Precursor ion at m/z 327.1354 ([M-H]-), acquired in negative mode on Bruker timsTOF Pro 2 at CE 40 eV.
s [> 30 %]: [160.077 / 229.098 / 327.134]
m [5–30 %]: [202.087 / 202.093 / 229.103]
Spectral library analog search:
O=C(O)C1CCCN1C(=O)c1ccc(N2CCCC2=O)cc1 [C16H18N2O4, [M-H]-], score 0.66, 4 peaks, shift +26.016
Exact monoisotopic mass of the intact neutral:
328.1423
Possible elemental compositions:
C18H20N2O4 (+1.1 ppm), C15H21FN2O5 (-2.4 ppm), C13H29ClN2OS2 (+5.2 ppm); 52 CHNOPSFCl formulas within 10 ppm
Formula:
C18H20N2O4
2D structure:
CN1C(=O)CCc2cc(C(=O)N3C4CCC3C(C(=O)O)C4)ccc21
